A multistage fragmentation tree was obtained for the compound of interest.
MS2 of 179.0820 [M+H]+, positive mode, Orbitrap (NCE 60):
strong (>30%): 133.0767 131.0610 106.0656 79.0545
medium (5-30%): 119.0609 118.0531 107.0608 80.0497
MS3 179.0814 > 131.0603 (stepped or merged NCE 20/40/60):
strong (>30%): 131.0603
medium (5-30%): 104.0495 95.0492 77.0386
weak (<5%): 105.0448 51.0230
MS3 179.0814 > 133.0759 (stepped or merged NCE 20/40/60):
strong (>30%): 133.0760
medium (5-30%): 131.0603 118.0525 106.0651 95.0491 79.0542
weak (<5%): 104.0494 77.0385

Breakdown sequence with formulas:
C9H11N2O2+ -(CH4O2)-> C8H7N2+
C9H11N2O2+ -(CH2O2)-> C8H9N2+
Formula	C9H10N2O2
Smiles	O=C(O)C1CCc2ncncc2C1
